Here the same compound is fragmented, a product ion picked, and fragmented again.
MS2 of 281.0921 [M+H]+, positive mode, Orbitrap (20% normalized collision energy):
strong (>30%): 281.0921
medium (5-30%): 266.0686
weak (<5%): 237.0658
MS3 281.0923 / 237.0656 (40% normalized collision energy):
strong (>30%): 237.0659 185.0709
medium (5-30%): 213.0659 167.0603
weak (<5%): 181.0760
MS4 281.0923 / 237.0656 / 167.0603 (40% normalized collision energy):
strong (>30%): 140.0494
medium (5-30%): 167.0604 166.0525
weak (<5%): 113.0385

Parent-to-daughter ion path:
C16H13N2O3+, minus C2H4O gives C14H9N2O2+
Which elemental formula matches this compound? C16H12N2O3. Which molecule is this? 4,5-DIMETHOXYCANTHIN-6-ONE. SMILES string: COc1c(OC)c2nccc3c4ccccc4n(c1=O)c23. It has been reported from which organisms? Picrasma quassioides.
